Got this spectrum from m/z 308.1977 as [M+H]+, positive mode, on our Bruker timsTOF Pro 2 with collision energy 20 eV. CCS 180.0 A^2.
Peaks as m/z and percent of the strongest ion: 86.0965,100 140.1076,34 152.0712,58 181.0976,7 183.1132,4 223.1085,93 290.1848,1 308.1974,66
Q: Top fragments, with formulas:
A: 223.1085 C11H15N2O3+, 152.0712 C8H10NO2+, 86.0965 C5H12N+
Q: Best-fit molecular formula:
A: C16H25N3O3
Q: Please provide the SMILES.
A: Cc1noc(C(C)C)c1C(=O)NCCC(=O)N1CCCCC1
